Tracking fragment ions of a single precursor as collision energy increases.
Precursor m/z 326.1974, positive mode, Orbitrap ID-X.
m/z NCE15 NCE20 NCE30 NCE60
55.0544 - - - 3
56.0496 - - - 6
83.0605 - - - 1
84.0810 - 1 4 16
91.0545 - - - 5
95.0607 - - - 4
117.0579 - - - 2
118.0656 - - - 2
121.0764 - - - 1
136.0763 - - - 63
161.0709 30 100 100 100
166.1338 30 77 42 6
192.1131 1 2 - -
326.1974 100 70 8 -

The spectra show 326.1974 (C18H24N5O+) as the strongest signal at low energy, with 161.0709 (C9H9N2O+) taking its place at high energy.
Adduct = [M+H]+
Fragments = 166.1338 C9H16N3+; 161.0709 C9H9N2O+; 84.0810 C5H10N+
Formula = C18H23N5O
Smiles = Cn1nccc1C1CCN(C(=O)Nc2ccc3c(n2)CCC3)CC1
